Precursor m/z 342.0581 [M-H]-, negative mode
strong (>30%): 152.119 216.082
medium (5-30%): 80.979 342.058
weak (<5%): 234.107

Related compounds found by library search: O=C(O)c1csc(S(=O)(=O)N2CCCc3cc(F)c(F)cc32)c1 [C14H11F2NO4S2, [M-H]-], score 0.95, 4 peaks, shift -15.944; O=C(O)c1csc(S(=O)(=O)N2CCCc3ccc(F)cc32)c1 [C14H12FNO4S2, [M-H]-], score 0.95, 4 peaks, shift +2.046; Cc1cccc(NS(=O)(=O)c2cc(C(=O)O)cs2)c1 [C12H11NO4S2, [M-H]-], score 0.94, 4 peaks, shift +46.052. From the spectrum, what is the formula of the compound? C13H17N3O4S2. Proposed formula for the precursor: C13H16N3O4S2-. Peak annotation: 216.082 C8H14N3O2S-; 152.119 C8H14N3-; 80.979 C4HS-. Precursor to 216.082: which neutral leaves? C5H2O2S. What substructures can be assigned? carboxylic acid, sulfonamide, thiophene, pyrazole. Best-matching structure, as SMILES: CC(C)CCn1ccc(NS(=O)(=O)c2cc(C(=O)O)cs2)n1. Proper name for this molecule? 5-{[1-(3-methylbutyl)-1H-pyrazol-3-yl]sulfamoyl}thiophene-3-carboxylic acid. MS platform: Bruker timsTOF Pro 2. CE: 20 eV. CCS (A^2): 170.5.
